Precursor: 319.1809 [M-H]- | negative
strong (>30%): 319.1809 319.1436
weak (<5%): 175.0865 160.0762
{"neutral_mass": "320.1889", "candidate_formulas": "C13H25F5N2O (-1.6 ppm), C21H24N2O (-2.1 ppm), C15H29ClN2O3 (+4.7 ppm); 9 CHNOPSFCl formulas within 5 ppm", "formula": "C21H24N2O", "instrument": "Orbitrap ID-X", "collision_energy": "20% (normalized)"}
